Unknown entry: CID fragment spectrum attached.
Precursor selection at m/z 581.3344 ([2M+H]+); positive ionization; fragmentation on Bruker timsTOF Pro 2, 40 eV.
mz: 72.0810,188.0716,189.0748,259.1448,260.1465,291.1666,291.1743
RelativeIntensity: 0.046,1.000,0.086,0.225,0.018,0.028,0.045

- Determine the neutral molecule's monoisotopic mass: 290.1630
- What's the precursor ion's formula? C32H45N4O6+
- m/z 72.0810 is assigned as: C4H10N+
- Assigned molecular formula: C16H22N2O3
- Putative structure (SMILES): c1ccc(NC(=O)C2CC(=O)N(C(C)C)C2)c(COC)c1
